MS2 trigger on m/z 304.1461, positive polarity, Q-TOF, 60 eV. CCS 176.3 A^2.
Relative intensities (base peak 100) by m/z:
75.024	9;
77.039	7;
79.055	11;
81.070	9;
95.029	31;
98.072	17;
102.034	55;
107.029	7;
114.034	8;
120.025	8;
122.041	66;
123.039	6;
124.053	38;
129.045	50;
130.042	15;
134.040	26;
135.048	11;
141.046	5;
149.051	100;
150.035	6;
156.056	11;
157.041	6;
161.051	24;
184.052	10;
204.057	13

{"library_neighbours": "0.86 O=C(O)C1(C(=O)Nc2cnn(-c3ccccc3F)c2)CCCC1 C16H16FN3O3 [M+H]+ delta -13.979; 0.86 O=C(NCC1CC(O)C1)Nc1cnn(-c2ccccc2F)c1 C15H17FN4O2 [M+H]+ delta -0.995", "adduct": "[M+H]+", "neutral_mass": "303.1383", "formula": "C16H18FN3O2", "diagnostic_ions": "77.039 = phenyl", "groups": "amide; alcohol; benzene ring; pyrazole; aryl fluoride", "smiles": "CC(O)(C(=O)Nc1cnn(-c2ccccc2F)c1)C1CCC1", "name": "2-cyclobutyl-N-[1-(2-fluorophenyl)-1H-pyrazol-4-yl]-2-hydroxypropanamide"}
